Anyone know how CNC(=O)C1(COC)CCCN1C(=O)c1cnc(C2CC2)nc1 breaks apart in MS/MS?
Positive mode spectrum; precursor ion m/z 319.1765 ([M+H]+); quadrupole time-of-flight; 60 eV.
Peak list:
65.039|5%
67.042|7%
68.050|6%
77.038|3%
78.034|6%
80.050|15%
82.029|19%
82.066|29%
92.050|56%
94.066|5%
96.044|4%
109.076|5%
110.062|3%
114.092|12%
118.054|19%
119.061|100%
121.077|9%
147.056|20%
149.072|6%
CCS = 178.9
